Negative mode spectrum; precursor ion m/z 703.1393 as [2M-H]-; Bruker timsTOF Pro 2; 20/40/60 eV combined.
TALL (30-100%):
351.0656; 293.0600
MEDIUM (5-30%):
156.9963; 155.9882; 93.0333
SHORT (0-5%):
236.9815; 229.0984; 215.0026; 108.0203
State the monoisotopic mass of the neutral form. 352.0729. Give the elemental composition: C15H16N2O6S. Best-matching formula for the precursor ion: C30H31N4O12S2-. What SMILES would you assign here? Cc1noc(C2CC2)c1NS(=O)(=O)c1ccc(OCC(=O)O)cc1.
